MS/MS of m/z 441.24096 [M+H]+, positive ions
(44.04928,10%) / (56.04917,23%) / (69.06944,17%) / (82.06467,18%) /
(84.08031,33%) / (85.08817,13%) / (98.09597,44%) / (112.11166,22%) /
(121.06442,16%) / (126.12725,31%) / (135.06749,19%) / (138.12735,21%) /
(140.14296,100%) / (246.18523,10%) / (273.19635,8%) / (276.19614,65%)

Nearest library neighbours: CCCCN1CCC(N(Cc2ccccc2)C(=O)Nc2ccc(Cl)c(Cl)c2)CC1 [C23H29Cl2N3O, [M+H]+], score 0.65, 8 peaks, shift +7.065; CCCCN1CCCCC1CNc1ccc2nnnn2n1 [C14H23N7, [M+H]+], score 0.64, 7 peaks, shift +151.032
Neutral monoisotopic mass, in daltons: 440.2345
Possible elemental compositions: C25H41ClS2 (-0.3 ppm), C17H34ClF5N4O (-1.0 ppm), C22H36N2O5S (-1.8 ppm), C30H32O3 (-3.3 ppm), C19H38Cl2N4O3 (+3.6 ppm); 55 CHNOPSFCl formulas within 5 ppm
Formula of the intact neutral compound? C22H36N2O5S
Structural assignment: CCCCS(=O)(=O)NC(Cc1ccc(OCCCCC2CCNCC2)cc1)C(=O)O
Proper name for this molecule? tirofiban
Instrument: Orbitrap ID-X
Collision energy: NCE 60%
